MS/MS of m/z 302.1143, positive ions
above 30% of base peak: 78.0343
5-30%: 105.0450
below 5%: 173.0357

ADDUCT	[M+H]+
CANDIDATE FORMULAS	C8H21ClN5O3P (-0.1 ppm), C15H15N3O4 (+2.5 ppm), C14H18F2NO2P (+9.0 ppm); 38 CHNOPSFCl formulas within 10 ppm
FORMULA	C15H15N3O4
PRECURSOR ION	C15H16N3O4+
FRAGMENTS	78.0343 C5H4N+
SMILES	O=C(O)C1CCCN(C(=O)c2cnc3ccccn3c2=O)C1
INSTRUMENT	Bruker timsTOF Pro 2
COLLISION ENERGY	60 eV
CCS	162.2
